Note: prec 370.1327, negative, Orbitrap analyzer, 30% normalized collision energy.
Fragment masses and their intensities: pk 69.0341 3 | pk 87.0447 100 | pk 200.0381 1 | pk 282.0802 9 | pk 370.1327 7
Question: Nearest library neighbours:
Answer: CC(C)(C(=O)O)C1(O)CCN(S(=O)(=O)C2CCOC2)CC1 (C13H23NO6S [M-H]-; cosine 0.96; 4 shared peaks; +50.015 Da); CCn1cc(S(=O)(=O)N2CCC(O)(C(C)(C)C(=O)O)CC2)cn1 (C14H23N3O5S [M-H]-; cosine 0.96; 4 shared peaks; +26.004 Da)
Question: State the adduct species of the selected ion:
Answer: [M-H]-
Question: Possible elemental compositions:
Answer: C17H25NO6S (-0.8 ppm), C18H26FNO2S2 (+2.9 ppm), C18H27ClNO3P (-4.7 ppm); 36 CHNOPSFCl formulas within 5 ppm
Question: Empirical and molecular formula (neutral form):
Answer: C17H25NO6S
Question: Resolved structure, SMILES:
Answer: COCc1cccc(S(=O)(=O)N2CCC(O)(C(C)(C)C(=O)O)CC2)c1
